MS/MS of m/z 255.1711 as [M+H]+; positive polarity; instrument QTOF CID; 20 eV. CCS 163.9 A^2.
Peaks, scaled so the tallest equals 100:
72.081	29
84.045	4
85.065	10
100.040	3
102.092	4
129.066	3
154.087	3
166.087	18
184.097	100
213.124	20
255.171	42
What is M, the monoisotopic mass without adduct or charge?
254.1630
Which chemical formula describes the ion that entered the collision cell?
C13H23N2O3+
Label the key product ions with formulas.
213.124 C10H17N2O3+, 184.097 C9H14NO3+, 72.081 C4H10N+
What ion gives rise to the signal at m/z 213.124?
C10H17N2O3+
Identify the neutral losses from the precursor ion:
C3H6 (propene) to 213.124
Provide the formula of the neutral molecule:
C13H22N2O3
From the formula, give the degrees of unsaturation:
4
Q: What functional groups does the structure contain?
amide; lactam
Predicted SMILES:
CC(C)N1CC(C(=O)NCC2CCCO2)CC1=O
